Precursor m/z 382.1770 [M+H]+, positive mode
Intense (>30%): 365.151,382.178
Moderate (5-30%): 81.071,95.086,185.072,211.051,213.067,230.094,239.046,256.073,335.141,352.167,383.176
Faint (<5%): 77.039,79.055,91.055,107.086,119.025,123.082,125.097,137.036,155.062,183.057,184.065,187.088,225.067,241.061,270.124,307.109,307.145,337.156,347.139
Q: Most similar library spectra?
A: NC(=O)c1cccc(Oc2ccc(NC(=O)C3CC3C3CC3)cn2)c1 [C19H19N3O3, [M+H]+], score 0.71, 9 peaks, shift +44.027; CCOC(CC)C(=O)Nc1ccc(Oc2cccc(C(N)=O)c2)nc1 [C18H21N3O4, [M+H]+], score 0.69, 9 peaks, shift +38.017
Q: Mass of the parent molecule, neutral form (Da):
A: 381.1689
Q: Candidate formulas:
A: C13H25ClFN7O3 (+1.5 ppm), C21H23N3O4 (+2.3 ppm), C10H27Cl2F2N9 (-9.8 ppm); 78 CHNOPSFCl formulas within 10 ppm
Q: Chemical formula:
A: C21H23N3O4
Q: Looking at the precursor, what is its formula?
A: C21H24N3O4+
Q: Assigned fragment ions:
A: 365.151 C21H21N2O4+, 239.046 C13H7N2O3+, 211.051 C12H7N2O2+
Q: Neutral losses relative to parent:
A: H3N (ammonia) to 365.151
Q: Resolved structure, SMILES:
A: NC(=O)c1cccc(Oc2ccc(NC(=O)C3(C4CC4)CCOCC3)cn2)c1
Q: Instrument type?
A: Bruker timsTOF Pro 2
Q: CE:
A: stepped 20/40/60 eV
Q: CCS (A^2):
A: 203.2
